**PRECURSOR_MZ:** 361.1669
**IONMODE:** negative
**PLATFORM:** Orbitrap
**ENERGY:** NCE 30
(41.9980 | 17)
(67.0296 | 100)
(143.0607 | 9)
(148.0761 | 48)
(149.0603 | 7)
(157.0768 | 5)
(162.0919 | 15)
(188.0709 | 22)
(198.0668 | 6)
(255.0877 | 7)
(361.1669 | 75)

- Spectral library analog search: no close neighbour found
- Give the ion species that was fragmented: [M-H]-
- Formula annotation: C21H22N4O2
- SMILES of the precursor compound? Cc1cc(C)cc(C(=O)NCC(=O)NCc2ccccc2-n2ccnc2)c1
